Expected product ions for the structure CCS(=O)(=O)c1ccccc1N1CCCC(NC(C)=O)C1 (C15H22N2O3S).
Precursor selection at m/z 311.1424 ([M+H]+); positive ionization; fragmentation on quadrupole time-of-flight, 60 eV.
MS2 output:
Low, up to 5%: 150.0371 [C8H8NS+]. Mid, 5 to 30%: 77.0391 [C6H5+], 80.0500 [C5H6N+], 82.0656 [C5H8N+], 93.0576 [C6H7N+], 104.0502 [C7H6N+], 109.0112 [C6H5S+], 117.0607, 118.0659 [C8H8N+], 124.0222 [C6H6NS+], 126.0920 [C7H12NO+], 136.0220 [C7H6NS+], 144.0814 [C10H10N+], 149.0300 [C8H7NS+], 162.0381 [C9H8NS+], 173.0299, 188.0533 [C11H10NS+]. High, over 30%: 84.0814 [C5H10N+], 130.0657 [C9H8N+], 158.0969 [C11H12N+].
Collision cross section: 165.0
